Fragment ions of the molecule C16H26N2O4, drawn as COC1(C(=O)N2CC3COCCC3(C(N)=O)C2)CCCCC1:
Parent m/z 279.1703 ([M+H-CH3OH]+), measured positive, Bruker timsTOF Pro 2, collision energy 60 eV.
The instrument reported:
109.065:7 / 94.065:2 / 81.071:100 / 79.055:98 / 77.039:28
66.047:4
